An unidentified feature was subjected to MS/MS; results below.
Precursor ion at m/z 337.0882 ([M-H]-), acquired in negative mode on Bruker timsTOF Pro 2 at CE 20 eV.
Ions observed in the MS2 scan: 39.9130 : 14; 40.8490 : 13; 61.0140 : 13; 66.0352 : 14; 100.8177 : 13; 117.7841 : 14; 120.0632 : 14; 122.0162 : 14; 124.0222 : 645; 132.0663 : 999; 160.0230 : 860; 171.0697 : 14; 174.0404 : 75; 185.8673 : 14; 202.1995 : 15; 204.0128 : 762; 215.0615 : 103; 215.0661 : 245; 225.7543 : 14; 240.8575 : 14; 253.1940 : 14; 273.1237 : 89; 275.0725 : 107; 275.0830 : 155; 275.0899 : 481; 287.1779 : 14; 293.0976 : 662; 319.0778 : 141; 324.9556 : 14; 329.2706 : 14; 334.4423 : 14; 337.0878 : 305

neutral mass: 338.0936
fragments: 293.0976 C14H17N2O3S-; 204.0128 C10H6NO2S-; 160.0230 C9H6NS-; 132.0663 C5H10NO3-; 124.0222 C6H6NS-
formula: C15H18N2O5S
rdbe: 8
name: 2-[N-(2-methoxyethyl)-2-(3-oxo-3,4-dihydro-2H-1,4-benzothiazin-2-yl)acetamido]acetic acid
smiles: COCCN(CC(=O)O)C(=O)CC1Sc2ccccc2NC1=O
